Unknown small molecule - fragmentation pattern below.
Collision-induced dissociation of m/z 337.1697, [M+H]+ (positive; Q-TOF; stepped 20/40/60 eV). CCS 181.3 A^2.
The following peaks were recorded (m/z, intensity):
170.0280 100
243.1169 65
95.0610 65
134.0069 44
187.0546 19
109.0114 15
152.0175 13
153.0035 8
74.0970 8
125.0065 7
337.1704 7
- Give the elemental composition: C16H24N4O2S
- What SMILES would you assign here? Cc1n[nH]cc1CNCc1ccccc1S(=O)(=O)NC(C)(C)C
- Which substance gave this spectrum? N-tert-butyl-2-({[(3-methyl-1H-pyrazol-4-yl)methyl]amino}methyl)benzene-1-sulfonamide
